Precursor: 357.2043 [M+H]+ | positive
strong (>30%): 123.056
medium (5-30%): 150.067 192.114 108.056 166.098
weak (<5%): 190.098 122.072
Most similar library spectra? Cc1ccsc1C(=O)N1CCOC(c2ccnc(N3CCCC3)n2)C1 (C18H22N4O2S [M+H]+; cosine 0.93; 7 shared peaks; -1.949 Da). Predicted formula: C18H24N6O2. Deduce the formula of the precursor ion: C18H25N6O2+. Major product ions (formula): 192.114 C10H14N3O+; 190.098 C10H12N3O+; 166.098 C8H12N3O+; 150.067 C7H8N3O+; 123.056 C6H7N2O+; 108.056 C5H6N3+. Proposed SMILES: Cc1nn(C)cc1C(=O)N1CCOC(c2ccnc(N3CCCC3)n2)C1. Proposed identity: 4-(1,3-dimethyl-1H-pyrazole-4-carbonyl)-2-[2-(pyrrolidin-1-yl)pyrimidin-4-yl]morpholine. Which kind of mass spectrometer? Bruker timsTOF Pro 2. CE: 60 eV. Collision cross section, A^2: 187.0.
